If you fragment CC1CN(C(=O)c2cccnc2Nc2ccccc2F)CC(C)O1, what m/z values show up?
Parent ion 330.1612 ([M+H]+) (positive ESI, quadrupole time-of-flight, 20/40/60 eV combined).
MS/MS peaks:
> 140.0502 / 8%
> 167.0611 / 11%
> 186.0594 / 3%
> 187.0671 / 3%
> 195.0565 / 4%
> 215.0623 / 100%
> 330.1619 / 40%
CCS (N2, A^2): 181.5
